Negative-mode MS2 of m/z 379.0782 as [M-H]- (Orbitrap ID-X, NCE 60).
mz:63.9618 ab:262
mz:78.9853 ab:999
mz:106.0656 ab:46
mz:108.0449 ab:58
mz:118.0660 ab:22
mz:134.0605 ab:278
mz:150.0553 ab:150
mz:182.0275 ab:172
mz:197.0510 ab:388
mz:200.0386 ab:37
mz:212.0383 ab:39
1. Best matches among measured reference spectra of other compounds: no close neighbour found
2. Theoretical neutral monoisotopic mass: 380.0864
3. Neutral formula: C17H20N2O4S2
4. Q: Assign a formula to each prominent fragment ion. 197.0510 C9H11NO2S-, 182.0275 C8H8NO2S-, 106.0656 C7H8N-, 78.9853 CH3O2S-, 63.9618 O2S-
5. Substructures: aniline nitrogen; sulfonamide; benzene ring
6. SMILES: C1CN(S(=O)(=O)c2ccc(C)c(NS(C)(=O)=O)c2C)c2ccccc21
7. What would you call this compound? N-[3-(2,3-dihydro-1H-indol-1-ylsulfonyl)-2,6-dimethylphenyl]methanesulfonamide
